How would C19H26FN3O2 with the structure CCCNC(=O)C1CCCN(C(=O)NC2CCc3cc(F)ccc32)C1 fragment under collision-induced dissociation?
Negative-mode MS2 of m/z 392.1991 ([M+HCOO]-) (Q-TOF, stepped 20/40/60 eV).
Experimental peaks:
100.0770;13, 169.1350;100, 346.1946;54
